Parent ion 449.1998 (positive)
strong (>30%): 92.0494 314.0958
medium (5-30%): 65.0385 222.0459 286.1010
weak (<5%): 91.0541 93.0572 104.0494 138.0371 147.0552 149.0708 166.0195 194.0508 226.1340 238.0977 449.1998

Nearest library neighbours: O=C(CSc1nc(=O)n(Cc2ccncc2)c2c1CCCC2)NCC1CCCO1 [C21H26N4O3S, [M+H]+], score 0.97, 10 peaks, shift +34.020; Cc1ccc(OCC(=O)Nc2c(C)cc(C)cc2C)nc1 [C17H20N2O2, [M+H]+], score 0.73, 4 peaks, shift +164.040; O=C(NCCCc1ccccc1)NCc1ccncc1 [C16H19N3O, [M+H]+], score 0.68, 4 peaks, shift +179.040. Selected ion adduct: [M+H]+. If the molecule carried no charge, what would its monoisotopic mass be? 448.1933. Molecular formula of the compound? C25H28N4O2S. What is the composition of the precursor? C25H29N4O2S+. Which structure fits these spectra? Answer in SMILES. Cc1cc(C)c(NC(=O)CSc2nc(=O)n(Cc3ccncc3)c3c2CCCC3)c(C)c1. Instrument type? Orbitrap ID-X, MSn scans merged into one pseudo-MS2. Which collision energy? NCE 15/20/40/60 merged.
